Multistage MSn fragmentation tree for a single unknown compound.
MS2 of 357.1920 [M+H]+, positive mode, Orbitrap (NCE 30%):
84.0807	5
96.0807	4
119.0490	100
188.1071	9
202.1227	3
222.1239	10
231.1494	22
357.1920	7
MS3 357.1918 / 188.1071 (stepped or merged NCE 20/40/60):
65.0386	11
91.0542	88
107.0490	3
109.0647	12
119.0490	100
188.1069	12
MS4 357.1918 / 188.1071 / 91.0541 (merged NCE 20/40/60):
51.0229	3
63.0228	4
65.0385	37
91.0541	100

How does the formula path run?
C19H25N4O3+, minus C7H11N3O2 gives C12H14NO+, minus C5H7NO gives C7H7+
Formula: C19H24N4O3
Smiles: Cc1cc(NC(=O)CN2CCC(NC(=O)c3ccccc3C)CC2)no1
